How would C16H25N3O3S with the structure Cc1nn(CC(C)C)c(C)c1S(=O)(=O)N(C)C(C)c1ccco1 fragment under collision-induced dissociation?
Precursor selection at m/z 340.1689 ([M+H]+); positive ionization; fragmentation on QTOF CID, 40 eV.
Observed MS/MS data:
95.049 ... 10 <C6H7O+> | 97.077 ... 23 <C5H9N2+> | 111.055 ... 3 | 141.012 ... 4 <C5H5N2OS+> | 152.131 ... 4 <C9H16N2+> | 159.023 ... 100 <C5H7N2O2S+> | 190.065 ... 83 | 246.127 ... 17 <C10H20N3O2S+>
CCS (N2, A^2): 176.6
